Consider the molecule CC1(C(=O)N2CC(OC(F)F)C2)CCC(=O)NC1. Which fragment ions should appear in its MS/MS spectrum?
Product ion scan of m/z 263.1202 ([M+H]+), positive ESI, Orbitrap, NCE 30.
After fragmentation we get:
30-100%: 112.0756
5-30%: 69.0697	124.0568	206.0991	234.0942
0-5%: 55.0178	69.0333	84.0806	140.0706	263.1207
